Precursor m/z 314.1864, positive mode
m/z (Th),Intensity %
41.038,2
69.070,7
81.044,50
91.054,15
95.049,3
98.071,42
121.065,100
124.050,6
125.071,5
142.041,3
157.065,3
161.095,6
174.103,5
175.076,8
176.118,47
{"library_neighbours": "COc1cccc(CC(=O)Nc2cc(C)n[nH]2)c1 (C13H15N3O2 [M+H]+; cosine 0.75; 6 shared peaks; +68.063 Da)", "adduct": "[M+H]+", "formula": "C18H23N3O2", "diagnostic_ions": "91.054 = benzyl/tropylium", "smiles": "n1cc(NC(=O)Cc2cccc(OC)c2)c(C)n1C1CCCC1", "instrument": "Orbitrap ID-X", "collision_energy": "NCE 60%"}
